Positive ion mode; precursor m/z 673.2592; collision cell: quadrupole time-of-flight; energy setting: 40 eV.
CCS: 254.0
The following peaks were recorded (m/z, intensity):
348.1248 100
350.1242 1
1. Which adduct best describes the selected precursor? [2M+Na]+
2. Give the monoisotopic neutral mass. 325.1348
3. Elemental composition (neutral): C16H23NO4S
4. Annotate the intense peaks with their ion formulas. 348.1248 C16H23NNaO4S+
